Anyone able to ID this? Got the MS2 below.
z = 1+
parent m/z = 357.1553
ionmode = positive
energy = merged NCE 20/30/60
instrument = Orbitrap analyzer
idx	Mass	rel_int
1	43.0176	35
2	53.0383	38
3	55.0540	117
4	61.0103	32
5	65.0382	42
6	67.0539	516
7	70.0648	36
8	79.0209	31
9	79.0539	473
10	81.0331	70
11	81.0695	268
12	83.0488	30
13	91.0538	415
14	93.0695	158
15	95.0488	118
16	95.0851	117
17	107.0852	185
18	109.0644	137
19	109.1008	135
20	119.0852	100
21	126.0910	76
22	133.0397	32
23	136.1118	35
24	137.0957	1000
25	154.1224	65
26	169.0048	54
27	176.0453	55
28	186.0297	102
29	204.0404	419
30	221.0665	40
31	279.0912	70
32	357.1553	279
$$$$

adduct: [M+H]+
precursor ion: C18H21N4O4+
formula: C18H20N4O4
smiles: C1(NC(=O)c2cc(C)c3c(=O)[nH]c(=O)[nH]c3n2)C2CCOC2C12CCC2
